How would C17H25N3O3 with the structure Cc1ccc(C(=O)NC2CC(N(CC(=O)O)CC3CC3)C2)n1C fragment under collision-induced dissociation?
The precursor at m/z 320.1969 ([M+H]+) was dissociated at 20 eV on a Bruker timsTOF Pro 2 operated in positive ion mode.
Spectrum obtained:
96.081|3 [C6H10N+], 108.081|3 [C7H10N+], 122.060|100 [C7H8NO+], 150.128|12 [C10H16N+], 182.118|4 [C10H16NO2+], 191.118|81 [C11H15N2O+], 225.123|7 [C11H17N2O3+], 266.150|7 [C13H20N3O3+], 320.196|43 [C17H26N3O3+]
Ion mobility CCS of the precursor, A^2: 185.1
